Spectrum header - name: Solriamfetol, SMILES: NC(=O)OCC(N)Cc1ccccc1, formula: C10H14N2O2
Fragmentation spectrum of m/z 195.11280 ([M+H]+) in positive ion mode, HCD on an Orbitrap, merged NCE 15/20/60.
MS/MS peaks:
<peaks>
195.11323 : 79 (C10H15N2O2+)
178.08656 : 44 (C10H12NO2+)
134.09638 : 407 (C9H12N+)
117.06978 : 490 (C9H9+)
115.05419 : 106 (C9H7+)
91.05409 : 1000 (C7H7+)
65.03846 : 31
</peaks>
